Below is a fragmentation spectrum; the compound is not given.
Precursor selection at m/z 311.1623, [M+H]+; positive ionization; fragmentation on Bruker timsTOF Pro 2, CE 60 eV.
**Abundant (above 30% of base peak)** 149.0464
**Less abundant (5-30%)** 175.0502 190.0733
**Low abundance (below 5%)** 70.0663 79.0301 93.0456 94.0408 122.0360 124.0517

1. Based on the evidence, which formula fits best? C16H18N6O
2. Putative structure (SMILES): Cn1ncc2c(=O)[nH]c(N3CCC(Nc4ccccc4)C3)nc21
